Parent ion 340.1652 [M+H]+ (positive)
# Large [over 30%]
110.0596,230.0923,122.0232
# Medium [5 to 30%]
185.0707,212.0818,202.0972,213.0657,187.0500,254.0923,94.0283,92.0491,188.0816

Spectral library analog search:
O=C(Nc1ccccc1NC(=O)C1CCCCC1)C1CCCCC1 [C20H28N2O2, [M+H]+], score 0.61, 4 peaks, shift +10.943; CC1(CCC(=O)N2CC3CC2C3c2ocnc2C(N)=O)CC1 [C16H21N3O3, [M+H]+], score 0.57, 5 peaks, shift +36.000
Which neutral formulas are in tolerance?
C19H21N3O3 (-1.1 ppm), C14H22ClN7O (+1.4 ppm), C14H21F4N3O2 (+2.8 ppm), C12H18FN9O2 (+3.5 ppm), C13H27Cl2N5O (-4.0 ppm); 22 CHNOPSFCl formulas within 5 ppm
Which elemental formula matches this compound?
C19H21N3O3
What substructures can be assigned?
amide, benzene ring, pyridine
Proposed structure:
CC(=O)Nc1cccc(NC(=O)c2ccnc(OC3CCCC3)c2)c1
Instrument:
Orbitrap ID-X
Which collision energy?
60% (normalized)
